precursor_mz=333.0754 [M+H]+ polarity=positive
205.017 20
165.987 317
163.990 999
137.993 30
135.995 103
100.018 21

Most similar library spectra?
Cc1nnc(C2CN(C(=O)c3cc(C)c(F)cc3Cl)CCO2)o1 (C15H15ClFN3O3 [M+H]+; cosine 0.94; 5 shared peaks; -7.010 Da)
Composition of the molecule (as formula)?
C15H13ClN4O3
Output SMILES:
Cc1nc(C2CN(C(=O)c3cc(C#N)ccc3Cl)CCO2)no1
Which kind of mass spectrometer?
Bruker timsTOF Pro 2
Collision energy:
40 eV
CCS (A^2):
171.5
